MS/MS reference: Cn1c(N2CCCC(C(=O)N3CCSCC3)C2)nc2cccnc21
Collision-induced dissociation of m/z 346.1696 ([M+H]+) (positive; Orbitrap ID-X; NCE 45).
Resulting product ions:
dominant (30-100%): 243.124 | intermediate (5-30%): 94.065,150.066,346.169 | minor (0-5%): 42.034,67.054,198.095
